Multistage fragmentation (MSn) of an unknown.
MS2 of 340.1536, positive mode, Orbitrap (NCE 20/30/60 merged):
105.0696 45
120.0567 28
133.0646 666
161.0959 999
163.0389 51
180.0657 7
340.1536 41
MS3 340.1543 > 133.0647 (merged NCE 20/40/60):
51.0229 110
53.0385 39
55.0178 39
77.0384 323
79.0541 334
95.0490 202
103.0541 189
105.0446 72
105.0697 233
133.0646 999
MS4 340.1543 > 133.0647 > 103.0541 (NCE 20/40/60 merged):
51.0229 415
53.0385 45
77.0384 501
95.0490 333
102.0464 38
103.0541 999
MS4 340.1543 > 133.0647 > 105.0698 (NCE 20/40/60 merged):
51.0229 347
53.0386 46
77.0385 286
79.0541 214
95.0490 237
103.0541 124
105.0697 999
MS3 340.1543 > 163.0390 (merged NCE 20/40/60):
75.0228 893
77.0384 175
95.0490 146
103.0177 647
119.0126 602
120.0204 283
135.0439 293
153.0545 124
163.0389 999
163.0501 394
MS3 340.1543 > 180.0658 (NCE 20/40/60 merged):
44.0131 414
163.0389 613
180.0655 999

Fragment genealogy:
C20H22NO4+ -(C11H13NO3)-> C9H9O+ -(CH2O)-> C8H7+
C20H22NO4+ -(C11H13NO3)-> C9H9O+ -(CO)-> C8H9+
C20H22NO4+ -(C11H15NO)-> C9H7O3+
C20H22NO4+ -(C11H12O)-> C9H10NO3+
What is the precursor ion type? [M+H]+
State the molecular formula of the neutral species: C20H21NO4
Which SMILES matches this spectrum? COC(=O)c1ccc(C(=O)NC(C)Cc2ccc3c(c2)CCO3)cc1
